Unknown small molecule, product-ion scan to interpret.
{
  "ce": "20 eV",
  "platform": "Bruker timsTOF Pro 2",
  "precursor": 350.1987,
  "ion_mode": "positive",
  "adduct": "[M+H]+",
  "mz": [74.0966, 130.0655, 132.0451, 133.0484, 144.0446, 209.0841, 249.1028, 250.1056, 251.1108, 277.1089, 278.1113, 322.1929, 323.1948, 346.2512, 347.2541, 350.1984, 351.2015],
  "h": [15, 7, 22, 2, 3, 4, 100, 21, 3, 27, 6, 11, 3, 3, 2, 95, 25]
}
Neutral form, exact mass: 349.1903. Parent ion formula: C20H24N5O+. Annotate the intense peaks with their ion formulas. 277.1089 C16H13N4O+, 249.1028 C16H13N2O+, 132.0451 C8H6NO+, 130.0655 C9H8N+, 74.0966 C4H12N+. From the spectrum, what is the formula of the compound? C20H23N5O. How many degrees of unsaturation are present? 12. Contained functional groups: amide, tertiary amine, benzene ring. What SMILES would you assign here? CCN(CC)Cc1ccccc1NC(=O)c1cccc(-n2ccnn2)c1.
